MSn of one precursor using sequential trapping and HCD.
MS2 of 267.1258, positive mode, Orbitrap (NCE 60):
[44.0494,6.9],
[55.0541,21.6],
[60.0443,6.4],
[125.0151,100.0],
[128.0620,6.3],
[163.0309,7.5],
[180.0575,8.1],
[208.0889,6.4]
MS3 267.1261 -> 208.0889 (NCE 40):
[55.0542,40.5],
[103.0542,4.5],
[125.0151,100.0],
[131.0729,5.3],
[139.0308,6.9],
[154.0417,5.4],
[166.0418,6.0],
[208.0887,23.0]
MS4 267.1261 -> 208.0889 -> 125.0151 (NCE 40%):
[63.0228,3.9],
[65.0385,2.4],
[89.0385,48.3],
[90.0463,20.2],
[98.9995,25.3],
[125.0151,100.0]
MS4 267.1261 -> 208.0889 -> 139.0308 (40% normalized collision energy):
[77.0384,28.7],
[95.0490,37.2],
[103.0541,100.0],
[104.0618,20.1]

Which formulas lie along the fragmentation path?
C14H20ClN2O+ -(C2H5NO)-> C12H15ClN+ -(C5H9N)-> C7H6Cl+
C14H20ClN2O+ -(C2H5NO)-> C12H15ClN+ -(C4H7N)-> C8H8Cl+
Anyone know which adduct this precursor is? [M+H]+
Q: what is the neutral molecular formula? C14H19ClN2O
SMILES: CC(=O)NC1CCNC(Cc2ccc(Cl)cc2)C1
